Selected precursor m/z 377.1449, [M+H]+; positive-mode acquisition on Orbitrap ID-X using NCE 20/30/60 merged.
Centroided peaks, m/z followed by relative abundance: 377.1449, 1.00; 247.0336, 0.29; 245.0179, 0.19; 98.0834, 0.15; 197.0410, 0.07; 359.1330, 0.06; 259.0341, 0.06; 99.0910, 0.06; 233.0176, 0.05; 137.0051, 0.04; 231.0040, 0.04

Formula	C20H25ClN2OS
Smiles	C(C)(O)c1cc(Cl)ccc1Sc1ccccc1CN1CCN(C)CC1
